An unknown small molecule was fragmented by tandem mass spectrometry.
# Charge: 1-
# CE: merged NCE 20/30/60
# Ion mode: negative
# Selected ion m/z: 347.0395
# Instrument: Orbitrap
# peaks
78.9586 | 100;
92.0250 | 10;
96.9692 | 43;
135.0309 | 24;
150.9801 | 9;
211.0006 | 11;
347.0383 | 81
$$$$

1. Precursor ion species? [M-H]-
2. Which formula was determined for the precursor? C10H12N4O8P-
3. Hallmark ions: 96.9692 = dihydrogen phosphate, 78.9586 = metaphosphate
4. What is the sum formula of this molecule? C10H13N4O8P
5. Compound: IMP
6. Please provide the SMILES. n1(C2OC(COP(=O)(O)O)C(O)C2O)cnc2c(=O)nc[nH]c21
7. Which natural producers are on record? Homo sapiens, Caenorhabditis elegans and 1 more
